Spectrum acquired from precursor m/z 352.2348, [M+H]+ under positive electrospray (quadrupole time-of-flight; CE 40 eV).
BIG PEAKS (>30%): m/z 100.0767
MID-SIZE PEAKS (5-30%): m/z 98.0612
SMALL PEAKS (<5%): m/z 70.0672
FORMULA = C17H29N5O3
FRAGMENTS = 100.0767 C5H10NO+, 98.0612 C5H8NO+
SMILES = CC(C)(C)c1nc(CN2CCN(C(=O)CN3CCOCC3)CC2)no1
